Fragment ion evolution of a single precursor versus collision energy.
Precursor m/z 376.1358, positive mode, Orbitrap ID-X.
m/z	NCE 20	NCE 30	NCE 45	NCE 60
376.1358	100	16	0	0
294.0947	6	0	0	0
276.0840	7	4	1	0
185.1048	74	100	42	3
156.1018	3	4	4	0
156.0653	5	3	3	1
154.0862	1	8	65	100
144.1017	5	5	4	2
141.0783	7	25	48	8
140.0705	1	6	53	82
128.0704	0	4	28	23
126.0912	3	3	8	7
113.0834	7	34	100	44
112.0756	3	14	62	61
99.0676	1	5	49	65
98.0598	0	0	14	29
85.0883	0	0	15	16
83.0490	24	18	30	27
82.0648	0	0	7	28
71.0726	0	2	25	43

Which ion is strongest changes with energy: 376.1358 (C17H21F3NO5+) at the low end, 154.0862 (C8H12NO2+) at the high end.
Ion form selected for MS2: [M+H]+. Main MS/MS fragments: 185.1048 C9H15NO3+; 154.0862 C8H12NO2+; 141.0783 C7H11NO2+; 140.0705 C7H10NO2+; 128.0704 C6H10NO2+; 113.0834 C6H11NO+; 112.0756 C6H10NO+; 99.0676 C5H9NO+. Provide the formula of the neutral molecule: C17H20F3NO5. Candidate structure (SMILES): O=C(COc1ccccc1OCC(F)(F)F)N1CCOCC12CCOC2.
